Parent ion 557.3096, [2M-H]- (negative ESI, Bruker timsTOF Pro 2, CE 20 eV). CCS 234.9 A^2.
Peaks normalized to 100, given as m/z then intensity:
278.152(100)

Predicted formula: C14H21N3O3. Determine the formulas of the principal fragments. 278.152 C14H20N3O3-.
